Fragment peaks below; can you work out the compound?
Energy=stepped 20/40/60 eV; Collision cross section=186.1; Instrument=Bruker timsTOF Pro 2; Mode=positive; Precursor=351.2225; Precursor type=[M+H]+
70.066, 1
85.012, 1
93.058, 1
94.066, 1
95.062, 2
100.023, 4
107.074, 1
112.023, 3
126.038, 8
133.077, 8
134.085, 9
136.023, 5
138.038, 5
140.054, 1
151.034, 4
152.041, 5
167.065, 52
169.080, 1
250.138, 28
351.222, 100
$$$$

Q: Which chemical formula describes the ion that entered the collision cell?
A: C18H31N4OS+
Q: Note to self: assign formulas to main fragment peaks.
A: 250.138 C13H20N3S+; 167.065 C8H11N2S+; 138.038 C7H8NS+; 136.023 C7H6NS+; 134.085 C8H10N2+
Q: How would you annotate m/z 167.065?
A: C8H11N2S+
Q: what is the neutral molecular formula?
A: C18H30N4OS
Q: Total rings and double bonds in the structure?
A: 6
Q: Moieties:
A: amide, tertiary amine, piperidine, thiazole
Q: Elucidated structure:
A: CN(c1nc(CN2CCCCC2C(=O)NC(C)(C)C)cs1)C1CC1
